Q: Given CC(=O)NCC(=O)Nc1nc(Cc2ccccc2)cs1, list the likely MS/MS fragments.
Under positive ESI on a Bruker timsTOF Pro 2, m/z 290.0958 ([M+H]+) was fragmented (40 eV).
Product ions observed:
- major, >30%: 113.0171,191.0642
- moderate, 5-30%: 91.0543
- minor, <5%: 70.9949,86.0059,125.0168,193.0628,203.0636,215.0644
